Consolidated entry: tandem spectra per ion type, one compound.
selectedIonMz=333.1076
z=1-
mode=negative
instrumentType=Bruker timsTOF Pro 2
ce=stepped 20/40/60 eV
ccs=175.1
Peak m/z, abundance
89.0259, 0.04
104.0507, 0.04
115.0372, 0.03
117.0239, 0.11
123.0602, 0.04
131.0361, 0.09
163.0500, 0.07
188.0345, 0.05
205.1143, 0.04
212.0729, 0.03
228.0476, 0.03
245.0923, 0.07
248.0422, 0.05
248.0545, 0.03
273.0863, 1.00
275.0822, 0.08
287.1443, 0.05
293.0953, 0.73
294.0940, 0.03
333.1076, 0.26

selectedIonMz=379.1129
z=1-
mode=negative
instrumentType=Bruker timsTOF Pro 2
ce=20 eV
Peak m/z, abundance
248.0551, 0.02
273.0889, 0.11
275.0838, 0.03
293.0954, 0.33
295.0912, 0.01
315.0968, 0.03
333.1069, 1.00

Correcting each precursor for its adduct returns 334.1149 from 333.1076 as [M-H]-, 334.1147 from 379.1129 as [M+HCOO]-.
formula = C14H17F3N2O4
fragments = from the [M-H]- precursor, 293.0953 C14H14FN2O4-, 275.0822 C14H12FN2O3-, 273.0863 C12H12F3N2O2-, 245.0923 C13H13N2O3-, 104.0507 C7H6N-
smiles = CCc1occ(C(F)(F)F)c1C(=O)N1CC(O)C(CC(N)=O)C1
name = rac-2-[(3R,4S)-1-[2-ethyl-4-(trifluoromethyl)furan-3-carbonyl]-4-hydroxypyrrolidin-3-yl]acetamide
